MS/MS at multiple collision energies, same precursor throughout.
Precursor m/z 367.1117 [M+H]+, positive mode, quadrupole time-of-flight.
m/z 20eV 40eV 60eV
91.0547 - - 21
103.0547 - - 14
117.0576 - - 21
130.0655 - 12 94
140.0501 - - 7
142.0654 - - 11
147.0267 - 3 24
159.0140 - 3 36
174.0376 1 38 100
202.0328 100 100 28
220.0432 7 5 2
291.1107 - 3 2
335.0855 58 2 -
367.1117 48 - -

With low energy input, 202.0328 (C11H8NOS+) is the prominent product ion; with high energy input, 174.0376 (C10H8NS+) is.
Question: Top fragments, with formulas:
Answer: 335.0855 C19H15N2O2S+, 202.0328 C11H8NOS+, 174.0376 C10H8NS+, 159.0140 C9H5NS+, 117.0576 C8H7N+, 91.0547 C7H7+
Question: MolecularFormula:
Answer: C20H18N2O3S
Question: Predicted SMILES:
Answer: C(=O)(c1csc(-c2ccc(C)cc2)n1)N(C)c1ccccc1C(=O)OC
Question: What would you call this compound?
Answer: methyl 2-[N-methyl-2-(4-methylphenyl)-1,3-thiazole-4-amido]benzoate
